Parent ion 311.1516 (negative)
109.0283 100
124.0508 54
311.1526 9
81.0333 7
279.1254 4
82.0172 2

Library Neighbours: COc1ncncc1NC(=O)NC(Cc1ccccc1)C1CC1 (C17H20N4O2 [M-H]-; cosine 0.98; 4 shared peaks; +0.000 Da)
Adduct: [M-H]-
Neutral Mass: 312.1586
Candidate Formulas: C17H20N4O2 (+0.8 ppm), C17H28OS2 (+2.3 ppm), C12H21ClN8 (+3.5 ppm), C16H24O6 (+5.1 ppm), C11H25ClN4O4 (+7.8 ppm); 31 CHNOPSFCl formulas within 10 ppm
Formula: C17H20N4O2
Smiles: c1ncc(NC(=O)NCC2(c3ccccc3C)CC2)c(OC)n1
Name: 1-(4-methoxypyrimidin-5-yl)-3-{[1-(2-methylphenyl)cyclopropyl]methyl}urea
Instrument: Bruker timsTOF Pro 2
Collision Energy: stepped 20/40/60 eV
Ccs: 179.5
